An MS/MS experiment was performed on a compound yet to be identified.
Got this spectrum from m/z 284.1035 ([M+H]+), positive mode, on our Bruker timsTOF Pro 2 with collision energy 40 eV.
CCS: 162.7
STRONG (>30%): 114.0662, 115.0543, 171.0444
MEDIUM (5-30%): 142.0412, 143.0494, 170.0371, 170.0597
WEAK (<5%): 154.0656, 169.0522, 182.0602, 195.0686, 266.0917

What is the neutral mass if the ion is [M+H]+? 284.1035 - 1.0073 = 283.0962 Da.
My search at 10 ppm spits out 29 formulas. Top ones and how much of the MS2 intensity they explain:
C15H13N3O3 +1.9 ppm, 100%
C9H14N7O2P +5.5 ppm, 100%
C8H10FN9O2 +7.3 ppm, 100%
Tied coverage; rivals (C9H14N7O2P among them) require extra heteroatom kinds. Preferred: C15H13N3O3, +1.9 ppm, RDBE 11.
Main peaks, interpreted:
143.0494 C10H7O+, loss of C5H7N3O2
115.0543 C9H7+, loss of C6H7N3O3
114.0662 C4H8N3O+, loss of C11H6O2
Candidate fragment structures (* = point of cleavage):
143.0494 *c1cc2ccccc2cc1O
Answer: C15H13N3O3, CNC(=O)Cc1noc(-c2cc3ccccc3cc2O)n1
